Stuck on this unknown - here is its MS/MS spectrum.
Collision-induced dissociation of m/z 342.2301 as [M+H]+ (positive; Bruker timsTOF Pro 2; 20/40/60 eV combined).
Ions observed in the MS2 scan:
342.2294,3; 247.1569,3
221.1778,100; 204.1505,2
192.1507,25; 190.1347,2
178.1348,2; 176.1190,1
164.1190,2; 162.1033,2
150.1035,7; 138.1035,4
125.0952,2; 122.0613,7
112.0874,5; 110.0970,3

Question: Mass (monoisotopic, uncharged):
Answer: 341.2216
Question: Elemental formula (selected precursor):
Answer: C19H28N5O+
Question: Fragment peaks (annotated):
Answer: 221.1778 C12H21N4+; 192.1507 C11H18N3+; 122.0613 C7H8NO+
Question: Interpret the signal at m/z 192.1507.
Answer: C11H18N3+
Question: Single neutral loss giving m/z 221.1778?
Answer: C7H7NO
Question: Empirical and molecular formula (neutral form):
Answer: C19H27N5O
Question: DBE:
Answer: 9
Question: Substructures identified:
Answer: amide, pyrrolidine
Question: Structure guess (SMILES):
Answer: Cc1cc(C)c(C(=O)N2CC(c3nc(C(C)C)n[nH]3)C(C3CC3)C2)[nH]1
